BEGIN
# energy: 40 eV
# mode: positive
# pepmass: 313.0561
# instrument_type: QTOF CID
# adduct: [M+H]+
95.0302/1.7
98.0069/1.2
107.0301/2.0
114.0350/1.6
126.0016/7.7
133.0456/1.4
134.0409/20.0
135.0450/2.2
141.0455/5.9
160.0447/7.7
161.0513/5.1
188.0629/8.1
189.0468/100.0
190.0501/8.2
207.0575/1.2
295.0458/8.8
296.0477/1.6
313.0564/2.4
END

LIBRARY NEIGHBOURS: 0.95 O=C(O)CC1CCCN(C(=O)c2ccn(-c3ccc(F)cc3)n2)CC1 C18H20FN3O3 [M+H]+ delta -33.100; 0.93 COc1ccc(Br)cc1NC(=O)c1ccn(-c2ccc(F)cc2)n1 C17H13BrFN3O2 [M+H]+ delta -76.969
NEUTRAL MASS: 312.0481
FORMULA: C15H9FN4OS
PRECURSOR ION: C15H10FN4OS+
NAME: N-(3-cyanothiophen-2-yl)-1-(2-fluorophenyl)-1H-pyrazole-3-carboxamide
SMILES: N#Cc1ccsc1NC(=O)c1ccn(-c2ccccc2F)n1
